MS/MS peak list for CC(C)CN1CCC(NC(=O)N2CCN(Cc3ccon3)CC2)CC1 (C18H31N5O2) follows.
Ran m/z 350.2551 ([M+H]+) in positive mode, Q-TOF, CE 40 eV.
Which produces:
183.1500:100 140.1442:19 127.0873:15 84.0812:12 99.0924:8 168.1137:6 138.1287:3
